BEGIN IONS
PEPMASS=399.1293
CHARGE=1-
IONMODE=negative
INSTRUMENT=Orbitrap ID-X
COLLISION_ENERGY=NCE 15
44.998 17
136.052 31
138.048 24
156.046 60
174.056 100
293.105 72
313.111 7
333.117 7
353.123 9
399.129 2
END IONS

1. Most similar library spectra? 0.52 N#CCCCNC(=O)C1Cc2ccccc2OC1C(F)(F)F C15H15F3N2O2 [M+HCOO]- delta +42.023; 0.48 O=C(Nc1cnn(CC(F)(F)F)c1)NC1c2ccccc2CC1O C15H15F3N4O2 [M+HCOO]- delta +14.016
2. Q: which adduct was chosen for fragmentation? [M+HCOO]-
3. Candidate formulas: C16H17F3N4O2 (+2.1 ppm), C15H22ClF3N2O2 (-3.1 ppm), C16H20F2N4OS (-4.2 ppm); 41 CHNOPSFCl formulas within 5 ppm
4. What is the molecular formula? C16H17F3N4O2
5. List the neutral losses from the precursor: CH2O2 (formic acid from the adduct) to 353.123
6. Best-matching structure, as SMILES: O=C(NCc1nccn1CC(F)(F)F)NC1c2ccccc2CC1O
